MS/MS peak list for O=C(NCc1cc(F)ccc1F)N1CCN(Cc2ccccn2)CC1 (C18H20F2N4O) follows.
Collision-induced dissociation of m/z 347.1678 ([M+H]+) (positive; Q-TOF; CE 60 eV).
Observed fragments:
70.0654 / 0.28 <C4H8N+>
80.0497 / 0.16 <C5H6N+>
84.0685 / 0.26 <C4H8N2+>
92.0498 / 1.00 <C6H6N+>
99.0919 / 0.86 <C5H11N2+>
127.0359 / 0.51 <C7H5F2+>
135.0922 / 0.51 <C8H11N2+>
178.1347 / 0.21
Collision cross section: 168.5
